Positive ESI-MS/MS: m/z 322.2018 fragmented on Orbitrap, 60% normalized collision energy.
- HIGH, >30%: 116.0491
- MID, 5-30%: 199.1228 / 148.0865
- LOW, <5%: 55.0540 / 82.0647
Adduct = [M+H]+
Formula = C19H23N5
Groups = tertiary amine; nitrile; benzene ring; piperidine; pyrimidine
Smiles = Cc1cnc(N(C)C2CCCN(Cc3cccc(C#N)c3)C2)nc1
Name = 3-({3-[methyl(5-methylpyrimidin-2-yl)amino]piperidin-1-yl}methyl)benzonitrile
